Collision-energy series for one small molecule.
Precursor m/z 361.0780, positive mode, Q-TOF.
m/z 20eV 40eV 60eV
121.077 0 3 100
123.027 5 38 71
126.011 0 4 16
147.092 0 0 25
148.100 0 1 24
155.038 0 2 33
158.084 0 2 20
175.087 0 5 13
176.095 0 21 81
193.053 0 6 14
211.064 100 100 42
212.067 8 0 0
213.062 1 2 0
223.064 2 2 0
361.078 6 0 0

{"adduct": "[M+H]+", "fragments": "211.064 C10H12ClN2O+, 193.053 C10H10ClN2+, 176.095 C10H12N2O+, 175.087 C10H11N2O+, 158.084 C10H10N2+, 155.038 C7H8ClN2+, 148.100 C9H12N2+, 147.092 C9H11N2+", "formula": "C18H17ClN2O2S", "smiles": "O=C(CSc1ccccc1)Nc1cc(N2CCCC2=O)ccc1Cl"}
